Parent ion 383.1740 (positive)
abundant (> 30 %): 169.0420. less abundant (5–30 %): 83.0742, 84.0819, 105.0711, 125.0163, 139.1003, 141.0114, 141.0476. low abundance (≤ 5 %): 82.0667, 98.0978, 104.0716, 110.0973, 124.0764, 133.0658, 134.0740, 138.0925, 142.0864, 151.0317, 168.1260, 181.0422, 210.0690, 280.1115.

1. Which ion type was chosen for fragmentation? [M+H]+
2. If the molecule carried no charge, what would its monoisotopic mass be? 382.1659
3. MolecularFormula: C19H27ClN2O4
4. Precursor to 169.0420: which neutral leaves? C10H18N2O3
5. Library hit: 2-({1-[2-(4-chloro-2-methylphenoxy)propanoyl]piperidin-4-yl}(ethyl)amino)acetic acid
6. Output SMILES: CCN(CC(=O)O)C1CCN(C(=O)C(C)Oc2ccc(Cl)cc2C)CC1
7. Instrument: Bruker timsTOF Pro 2
8. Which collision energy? 40 eV
9. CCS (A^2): 185.5
